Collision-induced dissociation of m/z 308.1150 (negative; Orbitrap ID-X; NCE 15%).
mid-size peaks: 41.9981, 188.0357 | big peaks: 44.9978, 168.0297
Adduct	[M+HCOO]-
Formula	C11H18FNO5
Diagnostic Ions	41.9981 = cyanate
Rdbe	3
Class	Organic acids and derivatives > Keto acids and derivatives > Gamma-keto acids and derivatives
Groups	ester, ketone, methoxy, carbamate
Smiles	N(C(=O)OC(C)(C)C)C(CC(=O)OC)C(=O)CF
Name	Boc-D-FMK
